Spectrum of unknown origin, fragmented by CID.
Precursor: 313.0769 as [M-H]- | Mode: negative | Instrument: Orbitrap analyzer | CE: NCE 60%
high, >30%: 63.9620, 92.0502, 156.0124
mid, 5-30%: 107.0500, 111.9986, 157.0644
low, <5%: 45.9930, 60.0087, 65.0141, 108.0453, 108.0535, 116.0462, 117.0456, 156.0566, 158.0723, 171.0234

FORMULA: C15H14N4O2S
RDBE: 11
SMILES: Nc1ccc(S(=O)(=O)Nc2ccnn2-c2ccccc2)cc1
NAME: sulfaphenazole
